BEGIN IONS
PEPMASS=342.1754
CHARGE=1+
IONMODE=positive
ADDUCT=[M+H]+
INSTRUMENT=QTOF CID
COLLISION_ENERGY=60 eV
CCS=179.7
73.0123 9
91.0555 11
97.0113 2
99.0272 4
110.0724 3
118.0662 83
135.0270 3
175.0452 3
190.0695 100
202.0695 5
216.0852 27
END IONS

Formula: C18H23N5S
Name: [(1-ethyl-1H-1,2,3-triazol-5-yl)methyl]({1-[4-methyl-2-(4-methylphenyl)-1,3-thiazol-5-yl]ethyl})amine
Smiles: CCn1nncc1CNC(C)c1sc(-c2ccc(C)cc2)nc1C
